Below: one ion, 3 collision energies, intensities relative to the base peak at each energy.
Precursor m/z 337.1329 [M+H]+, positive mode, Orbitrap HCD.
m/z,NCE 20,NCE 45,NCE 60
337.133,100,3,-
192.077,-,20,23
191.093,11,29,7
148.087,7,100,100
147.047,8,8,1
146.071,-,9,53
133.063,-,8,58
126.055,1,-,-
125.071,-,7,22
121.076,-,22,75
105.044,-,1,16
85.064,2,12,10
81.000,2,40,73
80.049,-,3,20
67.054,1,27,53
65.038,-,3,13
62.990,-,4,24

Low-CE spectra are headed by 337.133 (C15H21N4O3S+); high-CE spectra are headed by 148.087 (C8H10N3+).
Neutral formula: C15H20N4O3S
What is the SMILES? Cc1cc(C(=O)NC(C)C2(S(C)(=O)=O)CC2)n2nc(C)cc2n1
